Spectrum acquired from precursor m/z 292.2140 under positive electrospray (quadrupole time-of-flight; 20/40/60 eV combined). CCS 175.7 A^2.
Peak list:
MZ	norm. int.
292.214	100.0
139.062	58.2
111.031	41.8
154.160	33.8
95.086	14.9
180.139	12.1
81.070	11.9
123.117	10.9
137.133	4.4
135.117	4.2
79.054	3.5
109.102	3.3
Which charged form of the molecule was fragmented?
[M+H]+
exact_mass_neutral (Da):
291.2059
Provide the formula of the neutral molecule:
C15H25N5O
Proposed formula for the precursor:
C15H26N5O+
Please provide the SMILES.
CCn1cc(NC(=O)N2CC3CCC(C)(C2)C3(C)C)nn1
